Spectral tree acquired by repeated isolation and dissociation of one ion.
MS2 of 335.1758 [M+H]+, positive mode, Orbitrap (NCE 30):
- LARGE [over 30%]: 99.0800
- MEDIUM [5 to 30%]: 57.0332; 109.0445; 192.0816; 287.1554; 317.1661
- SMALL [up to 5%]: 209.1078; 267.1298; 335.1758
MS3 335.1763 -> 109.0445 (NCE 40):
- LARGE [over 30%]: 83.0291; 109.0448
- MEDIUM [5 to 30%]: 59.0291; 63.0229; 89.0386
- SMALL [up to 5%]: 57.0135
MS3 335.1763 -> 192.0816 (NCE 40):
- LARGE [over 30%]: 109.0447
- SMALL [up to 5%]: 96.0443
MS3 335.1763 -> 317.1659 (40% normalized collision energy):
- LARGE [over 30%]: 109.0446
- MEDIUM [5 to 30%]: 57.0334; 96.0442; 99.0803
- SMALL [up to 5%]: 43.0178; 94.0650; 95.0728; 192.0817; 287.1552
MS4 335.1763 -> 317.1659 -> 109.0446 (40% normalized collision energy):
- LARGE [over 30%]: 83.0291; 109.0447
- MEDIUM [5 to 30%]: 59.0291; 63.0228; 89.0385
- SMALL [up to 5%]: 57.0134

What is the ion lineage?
C18H24FN2O3+ -(C11H18N2O3)-> C7H6F+
C18H24FN2O3+ -(C7H13NO2)-> C11H11FNO+
C18H24FN2O3+ -(H2O)-> C18H22FN2O2+ -(C11H16N2O2)-> C7H6F+
{"formula": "C18H23FN2O3", "smiles": "CC1(C(=O)NC2CCN(Cc3ccc(F)cc3)C2=O)CCCOC1"}
